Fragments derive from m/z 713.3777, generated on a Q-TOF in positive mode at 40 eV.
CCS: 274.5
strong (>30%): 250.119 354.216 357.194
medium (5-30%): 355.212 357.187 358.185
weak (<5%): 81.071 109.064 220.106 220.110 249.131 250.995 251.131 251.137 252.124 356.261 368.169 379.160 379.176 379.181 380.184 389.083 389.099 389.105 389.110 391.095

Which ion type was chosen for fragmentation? [2M+H]+. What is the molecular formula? C19H24N4O3. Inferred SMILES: CC1=C(C(=O)N2CC(N3CC(c4nc(C5CC5)no4)CC3=O)C2)CCC1.
